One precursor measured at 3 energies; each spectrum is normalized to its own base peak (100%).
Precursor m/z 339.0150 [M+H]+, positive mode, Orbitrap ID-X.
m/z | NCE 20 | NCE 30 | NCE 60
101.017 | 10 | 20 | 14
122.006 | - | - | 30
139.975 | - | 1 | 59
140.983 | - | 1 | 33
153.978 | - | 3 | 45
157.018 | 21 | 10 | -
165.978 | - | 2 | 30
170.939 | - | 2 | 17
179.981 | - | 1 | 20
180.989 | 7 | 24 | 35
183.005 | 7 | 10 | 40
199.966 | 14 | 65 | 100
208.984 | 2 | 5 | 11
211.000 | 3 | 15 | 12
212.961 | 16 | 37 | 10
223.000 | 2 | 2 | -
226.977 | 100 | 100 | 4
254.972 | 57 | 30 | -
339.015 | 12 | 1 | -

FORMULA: C11H10N6OS3
NAME: 2-[(1-methyl-1H-tetraazol-5-yl)sulfanyl]-N-[4-(2-thienyl)-1,3-thiazol-2-yl]acetamide
SMILES: Cn1nnnc1SCC(=O)Nc1nc(-c2cccs2)cs1
